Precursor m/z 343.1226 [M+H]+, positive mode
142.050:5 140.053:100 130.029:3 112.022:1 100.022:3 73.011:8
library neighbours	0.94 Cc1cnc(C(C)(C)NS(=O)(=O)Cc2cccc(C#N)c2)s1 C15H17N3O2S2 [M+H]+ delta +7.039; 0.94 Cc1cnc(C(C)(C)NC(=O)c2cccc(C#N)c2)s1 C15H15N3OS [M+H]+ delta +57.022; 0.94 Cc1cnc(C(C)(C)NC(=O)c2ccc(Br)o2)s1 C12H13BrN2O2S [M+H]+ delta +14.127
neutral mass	342.1150
formula	C17H18N4O2S
fragments	140.053 C7H10NS+; 100.022 C4H6NS+
smiles	Cc1cnc(C(C)(C)NC(=O)CNC(=O)c2ccc(C#N)cc2)s1
instrument	Bruker timsTOF Pro 2
collision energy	40 eV
ccs	185.2
